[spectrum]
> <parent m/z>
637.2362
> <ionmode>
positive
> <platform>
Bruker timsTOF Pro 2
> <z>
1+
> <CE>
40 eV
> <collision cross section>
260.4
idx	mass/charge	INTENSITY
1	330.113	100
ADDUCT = [2M+Na]+
FORMULA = C16H21NO3S
FRAGMENTS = 330.113 C16H21NNaO3S+
